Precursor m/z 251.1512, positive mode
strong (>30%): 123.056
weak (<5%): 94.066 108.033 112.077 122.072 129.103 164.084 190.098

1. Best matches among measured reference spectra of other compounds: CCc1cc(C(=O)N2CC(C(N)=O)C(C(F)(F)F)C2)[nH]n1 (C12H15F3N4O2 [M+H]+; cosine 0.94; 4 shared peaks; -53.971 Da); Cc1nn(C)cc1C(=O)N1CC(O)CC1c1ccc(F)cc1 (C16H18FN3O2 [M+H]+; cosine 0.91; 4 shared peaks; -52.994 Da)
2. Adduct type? [M+H]+
3. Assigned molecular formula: C12H18N4O2
4. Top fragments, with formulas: 129.103 C6H13N2O+; 123.056 C6H7N2O+
5. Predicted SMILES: CCc1cc(C(=O)N2CCOC3CNCC32)n[nH]1
6. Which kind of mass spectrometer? Bruker timsTOF Pro 2
7. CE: 40 eV
